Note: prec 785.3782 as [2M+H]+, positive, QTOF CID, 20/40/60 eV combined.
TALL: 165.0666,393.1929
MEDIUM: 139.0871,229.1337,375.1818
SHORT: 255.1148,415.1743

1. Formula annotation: C22H24N4O3
2. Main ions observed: 393.1929 C22H25N4O3+, 375.1818 C22H23N4O2+, 229.1337 C14H17N2O+, 165.0666 C8H9N2O2+, 139.0871 C7H11N2O+
3. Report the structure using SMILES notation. CCn1ccc(=O)c(NC(=O)C2CCOC2c2cnn(Cc3ccccc3)c2)c1
